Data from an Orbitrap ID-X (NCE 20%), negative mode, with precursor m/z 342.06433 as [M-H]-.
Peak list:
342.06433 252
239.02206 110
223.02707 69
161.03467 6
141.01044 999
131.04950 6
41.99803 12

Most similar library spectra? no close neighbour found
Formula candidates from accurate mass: C13H12F3N5OS (+0.4 ppm), C8H15F5N3O4P (-1.2 ppm), C17H14ClN3O3 (-2.2 ppm), C11H17F3N3O2PS (-4.4 ppm); 47 CHNOPSFCl formulas within 5 ppm
Elemental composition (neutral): C17H14ClN3O3
Q: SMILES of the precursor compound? c1cc(Cl)cc(C)c1OCC(=O)Nc1nonc1-c1ccccc1
What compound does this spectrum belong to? 2-(4-chloro-2-methylphenoxy)-N-(4-phenyl-1,2,5-oxadiazol-3-yl)acetamide
